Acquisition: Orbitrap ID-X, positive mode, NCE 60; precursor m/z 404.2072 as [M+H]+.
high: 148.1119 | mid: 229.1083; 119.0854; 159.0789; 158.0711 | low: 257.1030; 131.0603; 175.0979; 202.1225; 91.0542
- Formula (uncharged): C23H25N5O2
- Sum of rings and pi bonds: 14
- Which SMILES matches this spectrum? Cc1cc(C)c(N2CC(C(=O)NCc3ccnc(-n4ccnc4)c3)CC2=O)c(C)c1
